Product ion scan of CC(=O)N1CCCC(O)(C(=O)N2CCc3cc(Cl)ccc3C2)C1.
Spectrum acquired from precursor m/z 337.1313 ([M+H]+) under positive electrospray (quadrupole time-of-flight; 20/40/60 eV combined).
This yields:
mz | I(rel) | Annotation
100.077 | 55 | C5H10NO+
110.061 | 21 | C6H8NO+
142.087 | 21 | C7H12NO2+
151.032 | 12 | C9H8Cl+
166.043 | 13 | C9H9ClN+
168.059 | 90 | C9H11ClN+
176.027 | 18 | C10H7ClN+
194.038 | 45 | C10H9ClNO+
277.111 | 19 | C15H18ClN2O+
295.122 | 42 | C15H20ClN2O2+
319.122 | 8 | C17H20ClN2O2+
337.132 | 100 | C17H22ClN2O3+
